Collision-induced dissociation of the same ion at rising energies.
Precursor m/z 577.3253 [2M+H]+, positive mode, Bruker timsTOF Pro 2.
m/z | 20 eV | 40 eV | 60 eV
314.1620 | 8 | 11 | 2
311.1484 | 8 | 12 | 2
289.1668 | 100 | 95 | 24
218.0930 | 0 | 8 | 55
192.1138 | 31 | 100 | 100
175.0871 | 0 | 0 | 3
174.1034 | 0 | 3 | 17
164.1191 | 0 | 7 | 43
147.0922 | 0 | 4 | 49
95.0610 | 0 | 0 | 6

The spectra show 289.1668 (C15H21N4O2+) as the strongest signal at low energy, with 192.1138 (C10H14N3O+) taking its place at high energy.
Major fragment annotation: 289.1668 C15H21N4O2+, 218.0930 C11H12N3O2+, 192.1138 C10H14N3O+, 174.1034 C10H12N3+, 164.1191 C9H14N3+, 147.0922 C9H11N2+. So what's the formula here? C15H20N4O2. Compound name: 3-(but-3-en-2-yl)-1-[2-oxo-1-(pyridin-3-yl)piperidin-3-yl]urea. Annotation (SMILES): C=CC(C)NC(=O)NC1CCCN(c2cccnc2)C1=O.
